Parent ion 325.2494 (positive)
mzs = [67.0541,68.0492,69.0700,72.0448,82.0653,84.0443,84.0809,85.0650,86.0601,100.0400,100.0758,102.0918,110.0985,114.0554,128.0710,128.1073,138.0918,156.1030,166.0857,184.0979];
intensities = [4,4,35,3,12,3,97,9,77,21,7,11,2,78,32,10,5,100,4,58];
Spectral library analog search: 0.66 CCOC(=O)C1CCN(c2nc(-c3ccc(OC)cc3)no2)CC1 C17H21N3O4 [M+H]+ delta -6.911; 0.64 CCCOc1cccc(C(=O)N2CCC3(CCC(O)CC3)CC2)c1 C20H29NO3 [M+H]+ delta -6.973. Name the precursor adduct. [M+H]+. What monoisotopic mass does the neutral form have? 324.2413. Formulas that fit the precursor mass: C18H32N2O3 (+2.6 ppm), C16H34F2N2S (+3.2 ppm), C12H33N6O2P (+5.7 ppm), C13H30F2N6O (-8.6 ppm), C23H32O (-9.8 ppm); 12 CHNOPSFCl formulas within 10 ppm. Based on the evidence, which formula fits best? C18H32N2O3. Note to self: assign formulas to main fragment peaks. 184.0979 C9H14NO3+, 156.1030 C8H14NO2+, 128.0710 C6H10NO2+, 114.0554 C5H8NO2+, 100.0400 C4H6NO2+, 86.0601 C4H8NO+, 84.0809 C5H10N+, 69.0700 C5H9+. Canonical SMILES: C1CN(C(=O)CCC(=O)N(C)C(C)C2CCCCC2)CCC1O. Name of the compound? N-(1-cyclohexylethyl)-4-(4-hydroxypiperidin-1-yl)-N-methyl-4-oxobutanamide. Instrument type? Bruker timsTOF Pro 2. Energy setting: 60 eV. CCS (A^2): 187.8.
